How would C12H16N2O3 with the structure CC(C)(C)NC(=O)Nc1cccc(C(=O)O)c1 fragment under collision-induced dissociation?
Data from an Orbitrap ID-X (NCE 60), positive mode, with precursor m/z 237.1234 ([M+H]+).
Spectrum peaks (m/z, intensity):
strong (>30%): 146.023 [C8H4NO2+] 136.039 [C7H6NO2+] 95.049 [C6H7O+] 94.065 [C6H8N+]
medium (5-30%): 146.035 138.055 [C7H8NO2+] 135.055 [C7H7N2O+] 120.044 [C7H6NO+] 110.060 [C6H8NO+] 108.044 [C6H6NO+] 105.044 [C6H5N2+] 92.049 [C6H6N+] 90.034 [C6H4N+] 77.038 [C6H5+] 65.038 57.070 [C4H9+]
